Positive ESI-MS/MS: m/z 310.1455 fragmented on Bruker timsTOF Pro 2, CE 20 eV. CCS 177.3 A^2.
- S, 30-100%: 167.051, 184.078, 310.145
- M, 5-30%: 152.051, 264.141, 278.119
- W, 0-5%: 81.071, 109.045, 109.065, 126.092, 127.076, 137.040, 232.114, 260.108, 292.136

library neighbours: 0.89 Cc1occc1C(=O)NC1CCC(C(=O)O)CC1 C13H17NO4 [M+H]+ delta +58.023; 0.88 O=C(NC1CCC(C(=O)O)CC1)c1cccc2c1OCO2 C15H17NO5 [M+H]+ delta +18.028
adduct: [M+H]+
neutral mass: 309.1376
formula: C16H20FNO4
fragments: 184.078 C9H11FNO2+, 167.051 C9H8FO2+, 152.051 C8H7FNO+
smiles: COCc1cc(C(=O)NC2CCC(C(=O)O)CC2)ccc1F
